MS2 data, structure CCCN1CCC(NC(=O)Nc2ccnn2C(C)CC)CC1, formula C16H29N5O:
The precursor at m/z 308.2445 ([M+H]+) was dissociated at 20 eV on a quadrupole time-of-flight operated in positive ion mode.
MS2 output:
**S (30-100%)** 140.119 169.134 308.244
**M (5-30%)** 126.128 143.155 166.098
**W (0-5%)** 84.056 110.036
